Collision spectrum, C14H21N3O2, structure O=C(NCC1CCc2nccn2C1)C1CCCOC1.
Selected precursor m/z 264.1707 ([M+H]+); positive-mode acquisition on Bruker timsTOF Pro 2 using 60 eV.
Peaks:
# >30%
81.045 / 119.061 / 120.068 / 121.076 / 135.093
# 5-30%
95.062 / 106.054 / 107.061
Ion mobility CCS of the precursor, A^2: 161.4
